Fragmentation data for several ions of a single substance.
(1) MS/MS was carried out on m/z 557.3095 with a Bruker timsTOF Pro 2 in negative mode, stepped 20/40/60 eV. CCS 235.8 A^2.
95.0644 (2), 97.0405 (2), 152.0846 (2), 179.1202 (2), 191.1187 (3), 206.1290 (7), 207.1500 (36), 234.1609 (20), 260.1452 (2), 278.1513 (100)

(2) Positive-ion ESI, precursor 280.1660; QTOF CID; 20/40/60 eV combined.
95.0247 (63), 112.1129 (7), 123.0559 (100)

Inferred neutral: 279.1584 from 557.3095 as [2M-H]-, 279.1587 from 280.1660 as [M+H]+
1. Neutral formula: C14H21N3O3
2. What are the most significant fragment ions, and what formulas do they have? from the [2M-H]- precursor, 278.1513 C14H20N3O3-, 234.1609 C13H20N3O-, 206.1290 C11H16N3O-
3. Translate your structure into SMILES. n1(CC)cc(C(=O)N(CC(=O)O)C2CCCCC2)cn1
